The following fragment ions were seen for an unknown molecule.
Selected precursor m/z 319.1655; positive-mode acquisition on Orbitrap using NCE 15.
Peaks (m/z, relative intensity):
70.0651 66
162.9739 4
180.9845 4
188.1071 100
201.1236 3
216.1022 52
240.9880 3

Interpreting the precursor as [M+H]+ gives M = 319.1655 - 1.0073, i.e. 318.1582 Da.
5 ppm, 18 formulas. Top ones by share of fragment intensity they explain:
C8H24FN6O4P +0.5 ppm, 94%
C17H22N2O4 +0.8 ppm, 95%
C11H23N6O3P +4.1 ppm, 95%
Fragment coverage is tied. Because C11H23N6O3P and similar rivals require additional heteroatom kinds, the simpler C17H22N2O4 is chosen (+0.8 ppm; RDBE 8).
Key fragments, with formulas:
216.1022 C13H14NO2+, loss of C4H9NO2
188.1071 C12H14NO+, loss of C5H9NO3
70.0651 C4H8N+, loss of C13H15NO4; pyrrolinium (proline/pyrrolidine immonium)
We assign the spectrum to Noopept, formula C17H22N2O4, SMILES CCOC(=O)CNC(=O)C1CCCN1C(=O)Cc1ccccc1.
The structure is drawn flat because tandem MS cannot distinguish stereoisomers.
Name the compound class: Organic acids and derivatives > Carboxylic acids and derivatives > Amino acids, peptides, and analogues
